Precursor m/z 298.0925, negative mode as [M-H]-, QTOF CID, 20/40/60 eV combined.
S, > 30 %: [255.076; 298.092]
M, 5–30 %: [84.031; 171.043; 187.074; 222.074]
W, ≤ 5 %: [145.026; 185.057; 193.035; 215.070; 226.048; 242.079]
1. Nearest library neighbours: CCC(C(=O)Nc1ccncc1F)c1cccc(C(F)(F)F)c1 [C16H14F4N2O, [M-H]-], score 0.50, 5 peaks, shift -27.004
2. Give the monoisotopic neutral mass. 299.0994
3. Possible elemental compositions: C12H12F3N5O (+1.3 ppm), C13H17NO7 (-2.4 ppm), C10H17F3N3O2P (-4.3 ppm), C14H13N5O3 (-6.9 ppm), C12H18ClN5S (+8.8 ppm); 33 CHNOPSFCl formulas within 10 ppm
4. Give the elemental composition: C12H12F3N5O
5. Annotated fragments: 187.074 C10H10F3-; 185.057 C10H8F3-; 171.043 C9H6F3-; 84.031 CH2N5-
6. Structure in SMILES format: CCC(C(=O)Nc1nnn[nH]1)c1cccc(C(F)(F)F)c1
